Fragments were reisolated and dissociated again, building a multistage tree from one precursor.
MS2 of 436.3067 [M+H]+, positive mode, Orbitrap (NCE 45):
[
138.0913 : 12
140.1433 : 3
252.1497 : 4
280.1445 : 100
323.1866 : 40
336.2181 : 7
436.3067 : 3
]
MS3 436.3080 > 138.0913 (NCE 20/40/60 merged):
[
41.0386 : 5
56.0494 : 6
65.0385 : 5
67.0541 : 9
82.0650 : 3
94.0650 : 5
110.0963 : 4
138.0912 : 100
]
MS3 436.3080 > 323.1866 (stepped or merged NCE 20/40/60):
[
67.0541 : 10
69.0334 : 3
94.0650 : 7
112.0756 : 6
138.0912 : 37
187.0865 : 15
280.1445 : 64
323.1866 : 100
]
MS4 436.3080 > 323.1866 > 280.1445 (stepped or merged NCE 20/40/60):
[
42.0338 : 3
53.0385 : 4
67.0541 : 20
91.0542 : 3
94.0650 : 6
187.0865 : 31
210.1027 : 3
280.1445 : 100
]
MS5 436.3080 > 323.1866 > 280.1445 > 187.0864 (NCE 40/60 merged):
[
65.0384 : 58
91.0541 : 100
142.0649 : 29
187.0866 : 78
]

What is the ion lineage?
C26H38N5O+ -(C18H26N4)-> C8H12NO+
C26H38N5O+ -(C7H15N)-> C19H23N4O+ -(C2H5N)-> C17H18N3O+
Q: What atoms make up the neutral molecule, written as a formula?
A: C26H37N5O
Q: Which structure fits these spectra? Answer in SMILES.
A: Cc1ccc(-c2ccc(N3CCCC(C(=O)NCCN(C)C4CCCCC4)C3)nn2)cc1
